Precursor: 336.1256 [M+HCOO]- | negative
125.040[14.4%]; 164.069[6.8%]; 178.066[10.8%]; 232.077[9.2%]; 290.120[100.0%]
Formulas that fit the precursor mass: C16H18FNO3 (+1.1 ppm), C11H21F4NOS (-2.1 ppm), C13H19F2NO4 (-2.8 ppm), C19H17NO2 (+5.0 ppm); 22 CHNOPSFCl formulas within 10 ppm
Composition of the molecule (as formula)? C16H18FNO3
Which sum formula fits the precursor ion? C17H19FNO5-
Fragmentation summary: 290.120 C16H17FNO3-
Can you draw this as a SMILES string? c1c(C(C)NC(=O)C2CC(C)(O)C2)oc2ccc(F)cc12
MS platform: Bruker timsTOF Pro 2
Which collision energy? 20 eV
CCS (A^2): 180.1
